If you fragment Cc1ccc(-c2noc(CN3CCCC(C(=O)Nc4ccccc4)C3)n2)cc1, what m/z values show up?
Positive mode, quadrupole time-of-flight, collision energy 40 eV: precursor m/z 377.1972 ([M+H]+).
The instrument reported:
# 30-100%
217.1339
# 5-30%
84.0812,106.0654,112.0762,124.0762,174.0921
# 0-5%
96.0813
CCS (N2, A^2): 198.9
